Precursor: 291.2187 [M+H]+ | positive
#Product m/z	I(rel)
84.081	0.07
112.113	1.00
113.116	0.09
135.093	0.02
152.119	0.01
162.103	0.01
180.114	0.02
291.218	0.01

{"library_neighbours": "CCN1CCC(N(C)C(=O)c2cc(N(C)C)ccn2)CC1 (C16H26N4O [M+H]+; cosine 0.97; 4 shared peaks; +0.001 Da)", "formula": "C16H26N4O", "diagnostic_ions": "84.081 = tetrahydropyridinium (piperidine type)", "smiles": "CCN1CCCCC1C(=O)NCC1CCn2ccnc2C1", "instrument": "Bruker timsTOF Pro 2", "collision_energy": "40 eV", "ccs": "169.3"}
